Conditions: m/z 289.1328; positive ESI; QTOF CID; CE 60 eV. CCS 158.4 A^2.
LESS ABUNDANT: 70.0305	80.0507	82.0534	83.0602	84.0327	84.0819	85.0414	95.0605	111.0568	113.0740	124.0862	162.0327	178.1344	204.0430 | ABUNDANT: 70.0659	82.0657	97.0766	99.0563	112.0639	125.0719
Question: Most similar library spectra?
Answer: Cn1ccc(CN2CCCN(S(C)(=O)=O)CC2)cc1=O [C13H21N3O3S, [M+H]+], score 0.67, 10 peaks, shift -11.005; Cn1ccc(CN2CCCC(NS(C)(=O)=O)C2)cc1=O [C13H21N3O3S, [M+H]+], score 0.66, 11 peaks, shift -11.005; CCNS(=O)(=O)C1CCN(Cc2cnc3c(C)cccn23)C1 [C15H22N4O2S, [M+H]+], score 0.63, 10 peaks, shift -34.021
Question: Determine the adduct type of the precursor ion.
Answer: [M+H]+
Question: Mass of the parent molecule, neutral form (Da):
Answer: 288.1256
Question: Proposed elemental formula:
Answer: C11H20N4O3S
Question: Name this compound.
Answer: 1-{1-[(2-methylpyrrolidin-1-yl)sulfonyl]azetidin-3-yl}imidazolidin-2-one
Question: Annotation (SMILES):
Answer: C1CN(C2CN(S(=O)(=O)N3CCCC3C)C2)C(=O)N1
